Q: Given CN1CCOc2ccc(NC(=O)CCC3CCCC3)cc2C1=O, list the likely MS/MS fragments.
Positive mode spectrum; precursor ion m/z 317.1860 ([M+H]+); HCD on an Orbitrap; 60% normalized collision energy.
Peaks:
193.0972 [31] 136.0755 [21] 136.0391 [20] 134.0598 [31] 108.0806 [8] 108.0441 [100] 107.0853 [26] 106.0649 [9] 100.0390 [4] 97.1009 [6] 93.0571 [7] 91.0540 [7] 81.0696 [17] 80.0493 [5] 79.0540 [90] 72.0441 [10] 69.0696 [6] 58.0649 [38] 55.0540 [34] 44.0494 [5]
